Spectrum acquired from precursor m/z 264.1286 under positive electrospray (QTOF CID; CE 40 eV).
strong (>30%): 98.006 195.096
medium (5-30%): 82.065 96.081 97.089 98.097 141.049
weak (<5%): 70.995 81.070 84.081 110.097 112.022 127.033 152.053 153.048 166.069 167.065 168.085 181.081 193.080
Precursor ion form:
[M+H]+
Candidate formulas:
C13H23Cl2N (+2.2 ppm), C12H17N5S (+3.3 ppm), C10H19FN3O2P (+5.4 ppm); 13 CHNOPSFCl formulas within 10 ppm
What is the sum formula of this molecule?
C12H17N5S
Which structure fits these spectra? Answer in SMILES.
c1ncn(CC2CCCCN2Cc2cscn2)n1
Can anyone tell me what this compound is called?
1-[(1,3-thiazol-4-yl)methyl]-2-[(1H-1,2,4-triazol-1-yl)methyl]piperidine
